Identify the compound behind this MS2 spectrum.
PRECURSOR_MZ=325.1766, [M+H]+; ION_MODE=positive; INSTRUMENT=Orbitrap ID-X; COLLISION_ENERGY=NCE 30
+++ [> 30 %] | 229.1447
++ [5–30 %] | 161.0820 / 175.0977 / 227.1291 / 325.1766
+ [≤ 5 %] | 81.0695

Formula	C17H20N6O
Smiles	Cc1cc(N2CCCC(COc3ncccn3)C2)n2nccc2n1
